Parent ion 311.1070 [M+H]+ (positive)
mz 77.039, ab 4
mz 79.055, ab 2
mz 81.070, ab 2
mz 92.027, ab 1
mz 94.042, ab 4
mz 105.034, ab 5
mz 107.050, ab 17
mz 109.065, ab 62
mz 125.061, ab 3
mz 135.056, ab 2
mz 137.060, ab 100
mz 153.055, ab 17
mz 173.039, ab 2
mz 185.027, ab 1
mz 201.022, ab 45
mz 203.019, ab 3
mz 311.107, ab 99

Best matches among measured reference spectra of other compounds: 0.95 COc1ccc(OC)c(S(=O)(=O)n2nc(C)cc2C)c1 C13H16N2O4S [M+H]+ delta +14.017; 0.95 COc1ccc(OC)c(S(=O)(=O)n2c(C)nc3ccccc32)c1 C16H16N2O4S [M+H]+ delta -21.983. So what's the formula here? C14H18N2O4S. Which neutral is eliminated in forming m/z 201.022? C6H10N2. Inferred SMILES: O(C)c1ccc(OC)c(S(=O)(=O)n2ccnc2C(C)C)c1. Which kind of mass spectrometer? Bruker timsTOF Pro 2. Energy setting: 20 eV. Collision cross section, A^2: 164.4.
